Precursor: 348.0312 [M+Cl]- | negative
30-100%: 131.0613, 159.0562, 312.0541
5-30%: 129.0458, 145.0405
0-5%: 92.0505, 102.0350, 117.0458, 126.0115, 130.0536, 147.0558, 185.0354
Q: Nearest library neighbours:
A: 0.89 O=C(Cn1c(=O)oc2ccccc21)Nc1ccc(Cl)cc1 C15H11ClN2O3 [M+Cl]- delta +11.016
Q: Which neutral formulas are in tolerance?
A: C16H12ClN3O2 (0.0 ppm), C15H12N3O3P (+0.5 ppm), C11H13Cl2N7 (+2.7 ppm); 29 CHNOPSFCl formulas within 5 ppm
Q: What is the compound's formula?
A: C16H12ClN3O2
Q: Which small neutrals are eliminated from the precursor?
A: ClH (hydrogen chloride) to 312.0541
Q: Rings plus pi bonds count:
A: 12
Q: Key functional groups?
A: amide, benzene ring, aryl chloride
Q: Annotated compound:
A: N-(4-chlorophenyl)-2-(2-oxo-1(2H)-quinoxalinyl)acetamide
Q: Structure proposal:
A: Clc1ccc(NC(=O)Cn2c(=O)cnc3ccccc32)cc1
Q: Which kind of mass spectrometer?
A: Orbitrap ID-X, MSn scans merged into one pseudo-MS2
Q: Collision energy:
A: stepped or merged NCE 15/20/40/60
